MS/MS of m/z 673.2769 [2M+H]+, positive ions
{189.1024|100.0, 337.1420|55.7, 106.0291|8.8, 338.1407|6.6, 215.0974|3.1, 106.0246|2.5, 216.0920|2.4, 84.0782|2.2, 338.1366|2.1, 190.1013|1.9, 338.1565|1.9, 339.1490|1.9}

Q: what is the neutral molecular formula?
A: C17H16N6O2
Q: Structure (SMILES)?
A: O=C(c1cccnc1)N1CCCCC1c1nc(-c2ncccn2)no1
Q: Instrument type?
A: Bruker timsTOF Pro 2
Q: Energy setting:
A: 40 eV
Q: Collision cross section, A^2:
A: 238.9
